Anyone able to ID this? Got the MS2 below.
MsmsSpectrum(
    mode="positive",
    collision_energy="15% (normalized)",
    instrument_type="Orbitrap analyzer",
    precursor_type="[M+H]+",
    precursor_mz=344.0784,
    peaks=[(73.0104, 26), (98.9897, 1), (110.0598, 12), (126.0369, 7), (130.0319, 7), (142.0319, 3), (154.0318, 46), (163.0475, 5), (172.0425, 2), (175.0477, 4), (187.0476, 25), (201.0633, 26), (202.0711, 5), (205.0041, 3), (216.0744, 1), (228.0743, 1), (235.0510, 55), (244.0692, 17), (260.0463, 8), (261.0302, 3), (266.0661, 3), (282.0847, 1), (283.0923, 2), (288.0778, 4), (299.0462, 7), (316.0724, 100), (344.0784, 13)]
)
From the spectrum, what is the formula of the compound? C13H12F3N5OS
Top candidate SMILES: c1c(C(F)(F)F)ccnc1N1CC(NC(=O)c2snnc2C)C1
